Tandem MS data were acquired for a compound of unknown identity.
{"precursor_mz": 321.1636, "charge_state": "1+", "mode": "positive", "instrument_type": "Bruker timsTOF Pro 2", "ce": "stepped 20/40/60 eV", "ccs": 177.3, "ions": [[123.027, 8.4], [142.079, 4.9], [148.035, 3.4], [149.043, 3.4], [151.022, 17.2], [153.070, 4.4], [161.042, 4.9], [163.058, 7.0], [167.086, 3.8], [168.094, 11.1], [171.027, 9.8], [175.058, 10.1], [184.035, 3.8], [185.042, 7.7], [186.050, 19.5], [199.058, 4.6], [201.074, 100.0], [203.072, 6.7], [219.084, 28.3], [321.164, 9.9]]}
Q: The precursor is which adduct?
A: [M+H]+
Q: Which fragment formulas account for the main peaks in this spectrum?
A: 219.084 C13H15OS+; 201.074 C13H13S+; 186.050 C12H10S+; 185.042 C12H9S+; 175.058 C11H11S+; 171.027 C11H7S+; 151.022 C8H7OS+; 123.027 C7H7S+
Q: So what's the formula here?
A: C17H24N2O2S
Q: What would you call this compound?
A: N-(2-{[2-(cyclopentylsulfanyl)-5-methylphenyl]formamido}ethyl)acetamide
Q: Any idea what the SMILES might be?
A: C(CNC(=O)c1cc(C)ccc1SC1CCCC1)NC(C)=O
